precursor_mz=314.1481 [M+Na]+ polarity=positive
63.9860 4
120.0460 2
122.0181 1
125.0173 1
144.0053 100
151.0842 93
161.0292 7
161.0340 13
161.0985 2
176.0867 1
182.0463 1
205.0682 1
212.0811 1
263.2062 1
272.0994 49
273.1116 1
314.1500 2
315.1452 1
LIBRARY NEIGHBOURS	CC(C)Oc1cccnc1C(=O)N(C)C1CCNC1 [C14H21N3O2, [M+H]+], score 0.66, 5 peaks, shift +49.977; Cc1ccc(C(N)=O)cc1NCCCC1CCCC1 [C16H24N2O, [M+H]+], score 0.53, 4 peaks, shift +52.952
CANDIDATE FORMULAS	C15H21N3O3 (+2.0 ppm), C13H23F2N3S (+2.8 ppm), C14H26ClNO3 (-4.3 ppm), C10H21F4N3O2 (+6.5 ppm); 14 CHNOPSFCl formulas within 10 ppm
FORMULA	C15H21N3O3
PRECURSOR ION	C15H21N3NaO3+
FRAGMENTS	272.0994 C12H15N3NaO3+, 161.0340 C8H5N2O2+, 151.0842 C6H12N2NaO+, 144.0053 C6H3NNaO2+
GROUPS	amide, lactam, pyridine
SMILES	CC(C)Oc1ncccc1C(=O)NC1CCCCNC1=O
NAME	N-(2-oxoazepan-3-yl)-2-(propan-2-yloxy)pyridine-3-carboxamide
INSTRUMENT	Bruker timsTOF Pro 2
COLLISION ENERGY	40 eV
CCS	175.7
